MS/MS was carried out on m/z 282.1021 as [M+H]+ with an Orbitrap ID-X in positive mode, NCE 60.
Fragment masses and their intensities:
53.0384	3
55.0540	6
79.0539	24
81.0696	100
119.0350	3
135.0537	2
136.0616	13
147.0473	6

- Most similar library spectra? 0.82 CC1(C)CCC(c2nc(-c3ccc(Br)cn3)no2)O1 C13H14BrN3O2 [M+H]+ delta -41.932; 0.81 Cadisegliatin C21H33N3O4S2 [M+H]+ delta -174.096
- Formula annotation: C11H15N5O2S
- Identify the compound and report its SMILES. O=S1(=O)CCC(CNc2ncnc3[nH]ncc23)CC1
